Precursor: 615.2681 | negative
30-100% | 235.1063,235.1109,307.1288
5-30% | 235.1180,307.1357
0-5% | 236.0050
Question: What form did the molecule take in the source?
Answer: [2M-H]-
Question: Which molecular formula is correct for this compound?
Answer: C15H20N2O5
Question: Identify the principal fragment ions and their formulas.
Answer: 307.1288 C15H19N2O5-
Question: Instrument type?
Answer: Bruker timsTOF Pro 2
Question: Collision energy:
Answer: stepped 20/40/60 eV
Question: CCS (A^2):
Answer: 236.9
